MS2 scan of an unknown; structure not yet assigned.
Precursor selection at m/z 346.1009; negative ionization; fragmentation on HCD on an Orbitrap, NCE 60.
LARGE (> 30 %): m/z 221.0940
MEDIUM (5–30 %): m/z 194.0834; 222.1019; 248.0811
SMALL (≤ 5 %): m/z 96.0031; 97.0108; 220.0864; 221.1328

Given [M-H]-, one obtains M = 346.1009 + 1.0073 = 347.1082 Da.
Elemental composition C20H17N3OS (-3.0 ppm, RDBE 14), picked from 42 formulas within 5 ppm.
Explained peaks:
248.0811 C15H10N3O-, loss of C5H6S
222.1019 C14H12N3-, loss of C6H4OS
221.0940 C14H11N3-, loss of C6H5OS
220.0864 C14H10N3-, loss of C6H6OS
194.0834 C13H10N2-, loss of C7H6NOS
Which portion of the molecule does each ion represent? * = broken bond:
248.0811 *C(=O)Nc1ccc(-c2nc3ccc(C)cc3[nH]2)cc1
222.1019 *Nc1ccc(-c2nc3ccc(C)cc3[nH]2)cc1
221.0940 *Nc1ccc(-c2nc3ccc(C)cc3[nH]2)cc1
220.0864 *Nc1ccc(-c2nc3ccc(C)cc3[nH]2)cc1
Our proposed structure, Cc1ccc2nc(-c3ccc(NC(=O)Cc4cccs4)cc3)[nH]c2c1, matches the formula C20H17N3OS.
